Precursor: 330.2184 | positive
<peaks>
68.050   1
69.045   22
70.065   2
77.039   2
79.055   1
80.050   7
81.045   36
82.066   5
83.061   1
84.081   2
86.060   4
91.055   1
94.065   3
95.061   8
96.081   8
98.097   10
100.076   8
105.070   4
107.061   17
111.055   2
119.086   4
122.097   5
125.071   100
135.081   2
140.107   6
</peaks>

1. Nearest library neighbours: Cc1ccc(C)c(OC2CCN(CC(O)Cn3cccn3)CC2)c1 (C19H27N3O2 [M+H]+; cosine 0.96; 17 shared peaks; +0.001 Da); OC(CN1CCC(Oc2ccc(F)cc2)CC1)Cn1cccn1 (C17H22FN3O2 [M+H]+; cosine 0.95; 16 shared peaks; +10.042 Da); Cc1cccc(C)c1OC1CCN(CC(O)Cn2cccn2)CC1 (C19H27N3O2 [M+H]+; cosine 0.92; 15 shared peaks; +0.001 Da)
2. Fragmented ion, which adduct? [M+H]+
3. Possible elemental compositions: C19H27N3O2 (+2.4 ppm), C17H32NO3P (-2.6 ppm), C9H25F2N9O2 (+3.6 ppm), C14H27F4N3O (+6.4 ppm), C14H25F2N7 (-8.6 ppm); 20 CHNOPSFCl formulas within 10 ppm
4. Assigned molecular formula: C19H27N3O2
5. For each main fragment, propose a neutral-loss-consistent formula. 125.071 C6H9N2O+, 81.045 C4H5N2+, 69.045 C3H5N2+
6. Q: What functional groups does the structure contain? alcohol; tertiary amine; benzene ring; piperidine; pyrazole
7. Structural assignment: Cc1ccc(OC2CCN(CC(O)Cn3cccn3)CC2)cc1C
8. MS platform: Bruker timsTOF Pro 2
9. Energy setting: 60 eV
10. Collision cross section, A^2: 185.7
